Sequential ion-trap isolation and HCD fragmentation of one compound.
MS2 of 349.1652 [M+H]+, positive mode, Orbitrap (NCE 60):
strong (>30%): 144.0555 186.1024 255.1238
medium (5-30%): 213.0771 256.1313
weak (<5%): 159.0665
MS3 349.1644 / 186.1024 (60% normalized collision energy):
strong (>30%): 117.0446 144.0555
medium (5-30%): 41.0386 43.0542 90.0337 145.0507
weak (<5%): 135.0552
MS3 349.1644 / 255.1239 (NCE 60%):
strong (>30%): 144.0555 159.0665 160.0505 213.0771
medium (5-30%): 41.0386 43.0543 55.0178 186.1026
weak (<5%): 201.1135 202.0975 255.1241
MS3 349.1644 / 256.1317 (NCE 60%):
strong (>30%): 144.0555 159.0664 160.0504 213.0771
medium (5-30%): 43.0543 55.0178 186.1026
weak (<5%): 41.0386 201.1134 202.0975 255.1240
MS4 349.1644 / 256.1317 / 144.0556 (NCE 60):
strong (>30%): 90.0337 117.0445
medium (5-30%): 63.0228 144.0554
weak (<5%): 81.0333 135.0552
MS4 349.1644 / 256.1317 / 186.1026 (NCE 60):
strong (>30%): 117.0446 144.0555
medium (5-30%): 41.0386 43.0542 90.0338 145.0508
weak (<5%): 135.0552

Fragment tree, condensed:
C20H21N4O2+, minus C6H6O gives C14H15N4O+
C20H21N4O2+, minus C6H5O gives C14H16N4O+
Formula: C20H20N4O2
Smiles: CCCn1cnc2ccc(-c3noc(C(C)Oc4ccccc4)n3)cc21
Name: 6-[5-(1-PHENOXYETHYL)-1,2,4-OXADIAZOL-3-YL]-1-PROPYL-1H-1,3-BENZODIAZOLE
